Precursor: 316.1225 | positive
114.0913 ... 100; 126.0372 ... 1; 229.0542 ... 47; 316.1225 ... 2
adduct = [M+H]+
formula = C15H17N5OS
precursor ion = C15H18N5OS+
fragments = 229.0542 C11H9N4S+, 114.0913 C6H12NO+
rdbe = 10
smiles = c1ccc2c(c1)[nH]c1nc(SCCN3CCOCC3)nnc12
instrument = Orbitrap ID-X
collision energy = NCE 30
